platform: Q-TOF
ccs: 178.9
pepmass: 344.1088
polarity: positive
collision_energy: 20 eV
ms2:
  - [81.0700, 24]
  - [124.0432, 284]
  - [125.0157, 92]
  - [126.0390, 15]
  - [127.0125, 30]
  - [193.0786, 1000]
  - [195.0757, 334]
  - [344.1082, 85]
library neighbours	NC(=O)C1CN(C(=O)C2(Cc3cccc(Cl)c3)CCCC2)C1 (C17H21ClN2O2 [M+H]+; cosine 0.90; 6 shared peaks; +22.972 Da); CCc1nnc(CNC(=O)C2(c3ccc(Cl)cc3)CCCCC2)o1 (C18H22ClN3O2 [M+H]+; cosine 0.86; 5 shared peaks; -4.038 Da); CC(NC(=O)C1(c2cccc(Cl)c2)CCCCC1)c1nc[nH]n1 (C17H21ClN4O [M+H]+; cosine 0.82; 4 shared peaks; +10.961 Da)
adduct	[M+H]+
neutral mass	343.1009
candidate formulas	C16H22ClNO3S (+1.8 ppm), C14H24ClF2NS2 (+2.5 ppm), C8H17F4N3O7 (+3.7 ppm), C13H20ClF2NO5 (+5.0 ppm); 76 CHNOPSFCl formulas within 10 ppm
formula	C16H22ClNO3S
smiles	CS(=O)(=O)CCNC(=O)C1(c2cccc(Cl)c2)CCCCC1
